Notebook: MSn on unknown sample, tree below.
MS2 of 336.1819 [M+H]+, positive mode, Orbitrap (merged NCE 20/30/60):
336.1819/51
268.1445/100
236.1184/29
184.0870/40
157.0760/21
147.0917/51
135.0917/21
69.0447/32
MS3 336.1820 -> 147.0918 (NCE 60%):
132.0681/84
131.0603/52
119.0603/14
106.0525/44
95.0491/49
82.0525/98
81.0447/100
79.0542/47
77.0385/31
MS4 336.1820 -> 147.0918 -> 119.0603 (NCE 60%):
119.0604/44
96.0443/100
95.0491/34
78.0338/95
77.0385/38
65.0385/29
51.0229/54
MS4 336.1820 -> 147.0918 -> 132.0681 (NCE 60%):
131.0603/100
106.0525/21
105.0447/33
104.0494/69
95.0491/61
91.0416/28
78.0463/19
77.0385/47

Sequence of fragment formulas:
C19H22N5O+ -(C10H11N3O)-> C9H11N2+ -(C2H4)-> C7H7N2+
C19H22N5O+ -(C10H11N3O)-> C9H11N2+ -(CH3)-> C8H8N2+
formula	C19H21N5O
smiles	OC(c1ncc[nH]1)C1CCN(c2cnc(-c3ccccc3)cn2)CC1
